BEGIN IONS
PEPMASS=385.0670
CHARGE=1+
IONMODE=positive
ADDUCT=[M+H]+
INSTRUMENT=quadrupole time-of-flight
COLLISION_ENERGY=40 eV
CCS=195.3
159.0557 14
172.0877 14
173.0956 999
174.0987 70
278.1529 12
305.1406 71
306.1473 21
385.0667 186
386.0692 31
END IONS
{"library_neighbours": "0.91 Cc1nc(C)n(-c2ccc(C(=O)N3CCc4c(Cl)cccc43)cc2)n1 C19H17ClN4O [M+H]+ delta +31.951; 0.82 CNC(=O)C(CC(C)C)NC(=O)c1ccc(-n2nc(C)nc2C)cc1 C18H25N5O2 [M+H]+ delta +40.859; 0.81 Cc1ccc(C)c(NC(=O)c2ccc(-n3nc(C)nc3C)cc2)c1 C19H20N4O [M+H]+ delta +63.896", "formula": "C18H17BrN4O", "fragments": "305.1406 C18H17N4O+", "groups": "amide, benzene ring, aryl bromide", "smiles": "c1(C)ccc(NC(=O)c2ccc(-n3nc(C)nc3C)cc2)c(Br)c1", "name": "N-(2-bromo-4-methylphenyl)-4-(3,5-dimethyl-1H-1,2,4-triazol-1-yl)benzamide"}
